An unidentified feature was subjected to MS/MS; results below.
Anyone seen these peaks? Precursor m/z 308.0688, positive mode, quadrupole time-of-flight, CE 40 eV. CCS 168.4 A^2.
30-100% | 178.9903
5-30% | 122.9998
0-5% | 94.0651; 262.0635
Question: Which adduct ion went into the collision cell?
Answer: [M+H]+
Question: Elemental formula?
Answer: C15H14ClNO4
Question: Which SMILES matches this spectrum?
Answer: O=C(O)C1CCCN(C(=O)c2cc3cc(Cl)ccc3o2)C1
